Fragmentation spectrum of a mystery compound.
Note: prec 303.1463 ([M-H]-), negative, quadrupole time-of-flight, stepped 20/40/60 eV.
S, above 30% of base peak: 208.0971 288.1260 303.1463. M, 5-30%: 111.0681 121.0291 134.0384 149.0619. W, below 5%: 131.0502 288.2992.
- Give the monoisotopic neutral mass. 304.1535
- What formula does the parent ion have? C15H19N4O3-
- What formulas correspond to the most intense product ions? 208.0971 C11H14NO3-, 149.0619 C9H9O2-, 131.0502 C9H7O-, 121.0291 C7H5O2-, 111.0681 C4H7N4-
- Formula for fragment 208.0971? C11H14NO3-
- The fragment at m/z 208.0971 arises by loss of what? C4H5N3
- What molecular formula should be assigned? C15H20N4O3
- Compute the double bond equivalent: 8
- What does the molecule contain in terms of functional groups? amide, methoxy, benzene ring
- SMILES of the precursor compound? COc1ccc(CCC(=O)NCc2n[nH]c(C)n2)cc1OC
